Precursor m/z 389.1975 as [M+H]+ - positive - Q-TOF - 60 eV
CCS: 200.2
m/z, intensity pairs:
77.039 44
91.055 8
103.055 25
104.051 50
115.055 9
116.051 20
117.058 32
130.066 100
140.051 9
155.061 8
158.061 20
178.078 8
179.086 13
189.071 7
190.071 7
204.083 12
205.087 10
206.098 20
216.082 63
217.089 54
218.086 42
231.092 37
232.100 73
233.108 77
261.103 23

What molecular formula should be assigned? C23H24N4O2
Annotated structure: Cc1ccccc1-c1nn(-c2ccccc2)cc1C(=O)NC1CCC(=O)N(C)C1
